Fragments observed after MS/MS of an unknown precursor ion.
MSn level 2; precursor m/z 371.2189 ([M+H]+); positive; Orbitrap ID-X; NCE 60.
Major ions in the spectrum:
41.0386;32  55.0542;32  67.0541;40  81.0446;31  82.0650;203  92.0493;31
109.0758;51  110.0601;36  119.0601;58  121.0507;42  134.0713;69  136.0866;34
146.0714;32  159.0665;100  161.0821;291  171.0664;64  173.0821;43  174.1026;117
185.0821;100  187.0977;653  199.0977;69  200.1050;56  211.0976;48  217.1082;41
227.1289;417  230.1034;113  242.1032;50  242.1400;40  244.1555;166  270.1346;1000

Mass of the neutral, [M+H]+ basis: 371.2189 - 1.0073 = 370.2116 Da
My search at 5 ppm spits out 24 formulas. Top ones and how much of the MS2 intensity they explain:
C15H31FN2O7 +0.3 ppm, 47%
C19H26N6O2 -0.3 ppm, 100%
C10H28FN10O2P -0.6 ppm, 83%
C14H27ClN10 +2.0 ppm, 56%
C16H35FN2O2S2 -2.1 ppm, 46%
Fragment-based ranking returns C19H26N6O2; error = -0.3 ppm, RDBE = 10.
What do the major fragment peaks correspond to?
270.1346 C14H16N5O+, loss of C5H11NO
227.1289 C13H15N4+, loss of C6H12N2O2
187.0977 C10H11N4+, loss of C9H16N2O2
161.0821 C8H9N4+, loss of C11H18N2O2
82.0650 C5H8N+, loss of C14H19N5O2
Substructure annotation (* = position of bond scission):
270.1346 *C(=O)N1CCC(c2nnc3ccc(C4CC4)nn23)CC1
227.1289 *CCC(CC*)c1nnc2ccc(C3CC3)nn12
161.0821 *c1nnc2ccc(C3CC3)nn12
82.0650 *C1CCN(*)CC1
Assigned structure O=C(NC1CCOCC1)N1CCC(c2nnc3ccc(C4CC4)nn23)CC1; molecular formula C19H26N6O2.
